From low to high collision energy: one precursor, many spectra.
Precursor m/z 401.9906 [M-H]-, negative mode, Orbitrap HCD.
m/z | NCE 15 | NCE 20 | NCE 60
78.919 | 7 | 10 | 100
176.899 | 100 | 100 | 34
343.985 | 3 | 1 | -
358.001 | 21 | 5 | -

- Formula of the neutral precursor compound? C17H14BrN3O2S
- What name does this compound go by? Lesinurad
- Proposed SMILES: O=C(O)CSc1nnc(Br)n1-c1ccc(C2CC2)c2ccccc12
